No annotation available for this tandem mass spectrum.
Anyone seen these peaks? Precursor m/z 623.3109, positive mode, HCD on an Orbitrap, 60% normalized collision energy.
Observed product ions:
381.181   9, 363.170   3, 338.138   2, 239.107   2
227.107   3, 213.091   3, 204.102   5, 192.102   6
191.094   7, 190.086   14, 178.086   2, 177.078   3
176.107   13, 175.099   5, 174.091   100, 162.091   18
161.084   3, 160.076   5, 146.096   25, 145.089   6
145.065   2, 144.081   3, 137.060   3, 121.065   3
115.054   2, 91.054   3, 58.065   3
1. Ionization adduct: [M+H]+
2. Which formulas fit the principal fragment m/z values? 121.065 C8H9O+, 58.065 C3H8N+
3. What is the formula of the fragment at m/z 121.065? C8H9O+
4. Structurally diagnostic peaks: 121.065 = methoxybenzyl; 91.054 = benzyl/tropylium
5. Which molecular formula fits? C38H42N2O6
6. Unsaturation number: 19
7. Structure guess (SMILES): COc1ccc2cc1Oc1ccc(cc1)CC1c3cc(c(OC)cc3CCN1C)Oc1c(OC)c(OC)cc3c1C(C2)N(C)CC3
8. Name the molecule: tetrandrine
9. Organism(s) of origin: Stephania cephalantha, Stephania tetrandra, Triclisia patens, among others
